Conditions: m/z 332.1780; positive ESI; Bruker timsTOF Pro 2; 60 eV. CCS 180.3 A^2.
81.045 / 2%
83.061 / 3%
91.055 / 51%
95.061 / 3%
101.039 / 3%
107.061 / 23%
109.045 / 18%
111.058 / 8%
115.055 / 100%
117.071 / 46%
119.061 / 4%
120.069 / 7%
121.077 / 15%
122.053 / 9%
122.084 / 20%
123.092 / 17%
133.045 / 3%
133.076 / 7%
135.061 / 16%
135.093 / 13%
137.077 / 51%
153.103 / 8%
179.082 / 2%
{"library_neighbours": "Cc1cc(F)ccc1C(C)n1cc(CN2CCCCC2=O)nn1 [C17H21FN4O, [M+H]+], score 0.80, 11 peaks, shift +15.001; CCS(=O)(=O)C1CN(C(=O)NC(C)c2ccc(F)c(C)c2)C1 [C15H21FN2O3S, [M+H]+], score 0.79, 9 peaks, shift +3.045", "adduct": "[M+H]+", "candidate_formulas": "C18H22FN3O2 (+3.4 ppm), C15H26FN3O2S (-6.8 ppm), C8H26FN9S2 (-8.9 ppm); 36 CHNOPSFCl formulas within 10 ppm", "formula": "C18H22FN3O2", "smiles": "Cc1cc(F)ccc1C(C)NC(=O)C1CCOC1c1nccn1C"}
